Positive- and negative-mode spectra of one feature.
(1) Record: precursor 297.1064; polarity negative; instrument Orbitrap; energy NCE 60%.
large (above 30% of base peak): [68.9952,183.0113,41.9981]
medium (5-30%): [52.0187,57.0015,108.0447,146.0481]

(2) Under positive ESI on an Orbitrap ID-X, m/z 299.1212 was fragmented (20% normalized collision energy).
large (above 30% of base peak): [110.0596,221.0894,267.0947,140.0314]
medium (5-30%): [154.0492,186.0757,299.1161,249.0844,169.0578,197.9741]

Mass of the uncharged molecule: 298.1137 from 297.1064 as [M-H]-; 298.1139 from 299.1212 as [M+H]+.
Give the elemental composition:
C11H17F3N2O4
What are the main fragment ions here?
from the [M-H]- precursor, 68.9952 CF3-, 52.0187 C3H2N-, 41.9981 CNO-
Structure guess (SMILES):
COC1(C(=O)O)CCN(C(=O)N(C)CC(F)(F)F)CC1
